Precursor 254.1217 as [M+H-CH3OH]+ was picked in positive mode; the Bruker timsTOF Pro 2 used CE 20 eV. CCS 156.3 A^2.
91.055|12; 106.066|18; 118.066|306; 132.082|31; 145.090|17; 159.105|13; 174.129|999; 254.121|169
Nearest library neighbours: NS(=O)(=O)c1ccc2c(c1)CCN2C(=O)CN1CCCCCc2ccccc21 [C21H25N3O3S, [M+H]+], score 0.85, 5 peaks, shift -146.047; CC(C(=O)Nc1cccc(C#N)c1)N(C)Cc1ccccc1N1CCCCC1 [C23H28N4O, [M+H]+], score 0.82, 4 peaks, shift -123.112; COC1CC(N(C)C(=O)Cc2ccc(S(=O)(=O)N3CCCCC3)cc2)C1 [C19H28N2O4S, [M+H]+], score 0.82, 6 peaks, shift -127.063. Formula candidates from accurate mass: C14H23NO3S (+2.7 ppm), C12H25F2NS2 (+3.5 ppm), C11H21F2NO5 (+6.5 ppm); 18 CHNOPSFCl formulas within 10 ppm. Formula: C14H23NO3S. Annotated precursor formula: C13H20NO2S+. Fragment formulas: 174.129 C12H16N+, 132.082 C9H10N+, 118.066 C8H8N+. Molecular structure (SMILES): O(C)C(C)(CC)CNc1ccccc1CS(C)(=O)=O.
